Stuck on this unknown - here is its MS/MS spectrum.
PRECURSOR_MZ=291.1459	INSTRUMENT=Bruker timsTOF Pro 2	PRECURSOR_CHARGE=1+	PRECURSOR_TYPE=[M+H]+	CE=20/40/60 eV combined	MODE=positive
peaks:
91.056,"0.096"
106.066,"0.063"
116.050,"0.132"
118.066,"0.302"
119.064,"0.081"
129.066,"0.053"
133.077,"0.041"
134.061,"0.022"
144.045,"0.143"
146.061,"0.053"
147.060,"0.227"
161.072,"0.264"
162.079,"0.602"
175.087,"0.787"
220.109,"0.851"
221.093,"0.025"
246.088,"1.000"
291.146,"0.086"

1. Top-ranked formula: C14H18N4O3
2. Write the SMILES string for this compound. CCNC(=O)NC(=O)CNc1cccc2c1CN(C)C2=O
